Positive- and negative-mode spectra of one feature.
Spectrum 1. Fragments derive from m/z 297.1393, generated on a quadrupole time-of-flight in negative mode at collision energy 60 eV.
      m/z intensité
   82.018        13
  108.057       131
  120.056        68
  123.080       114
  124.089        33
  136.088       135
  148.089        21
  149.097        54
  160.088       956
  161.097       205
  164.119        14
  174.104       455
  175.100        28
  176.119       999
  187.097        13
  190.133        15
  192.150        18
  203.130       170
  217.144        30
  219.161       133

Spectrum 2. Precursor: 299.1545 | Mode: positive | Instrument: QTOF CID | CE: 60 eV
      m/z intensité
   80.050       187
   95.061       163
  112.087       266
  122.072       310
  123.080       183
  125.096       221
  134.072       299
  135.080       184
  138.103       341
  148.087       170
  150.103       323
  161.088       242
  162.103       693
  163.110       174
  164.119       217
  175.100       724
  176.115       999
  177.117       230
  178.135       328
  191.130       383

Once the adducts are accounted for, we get 298.1466 from 297.1393 as [M-H]-; 298.1472 from 299.1545 as [M+H]+.
So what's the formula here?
C13H22N4O2S
Major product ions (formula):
from the [M-H]- precursor, 203.130 C11H15N4-; 176.119 C10H14N3-; 174.104 C10H12N3-; 160.088 C9H10N3-; 136.088 C7H10N3-
Any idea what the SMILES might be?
CC(C)c1n[nH]c(C2CN(S(C)(=O)=O)CC2C2CC2)n1
